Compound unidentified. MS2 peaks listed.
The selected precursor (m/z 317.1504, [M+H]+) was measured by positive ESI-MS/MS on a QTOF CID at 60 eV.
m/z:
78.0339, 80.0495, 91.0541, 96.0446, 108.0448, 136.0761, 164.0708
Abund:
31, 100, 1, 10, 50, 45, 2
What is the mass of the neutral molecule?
316.1423
Best-matching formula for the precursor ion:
C17H21N2O4+
Peak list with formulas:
136.0761 C8H10NO+, 108.0448 C6H6NO+, 80.0495 C5H6N+
Can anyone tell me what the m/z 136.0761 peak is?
C8H10NO+
Going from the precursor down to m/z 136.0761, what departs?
C9H11NO3
Deduce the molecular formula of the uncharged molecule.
C17H20N2O4
Total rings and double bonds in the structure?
9
Substructures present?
ester, pyridine
Any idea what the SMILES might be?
O=C(OCCCn1ccccc1=O)c1noc2c1CCCCC2
